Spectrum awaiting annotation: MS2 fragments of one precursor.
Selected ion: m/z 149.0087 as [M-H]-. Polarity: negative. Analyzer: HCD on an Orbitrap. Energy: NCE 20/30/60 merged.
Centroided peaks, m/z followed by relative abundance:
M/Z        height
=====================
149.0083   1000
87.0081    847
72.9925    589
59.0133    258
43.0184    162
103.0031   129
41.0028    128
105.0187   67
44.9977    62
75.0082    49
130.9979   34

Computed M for [M-H]-: 149.0087 + 1.0073 = 150.0160
At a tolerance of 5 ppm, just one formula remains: C4H6O6, with -3.1 ppm error and an RDBE of 2.
Can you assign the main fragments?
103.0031 C3H3O4-, loss of formic acid (or H2O + CO) (CH2O2)
87.0081 C3H3O3-, loss of CH2O3
72.9925 C2HO3-, loss of C2H4O3
59.0133 C2H3O2-, loss of C2H2O4; acetate or sugar cross-ring ion
43.0184 C2H3O-, loss of C2H2O5
Anyone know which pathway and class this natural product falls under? Fatty acids; Fatty Acids and Conjugates
Solution: Tartaric acid (C4H6O6), SMILES O=C(O)C(O)C(O)C(=O)O.
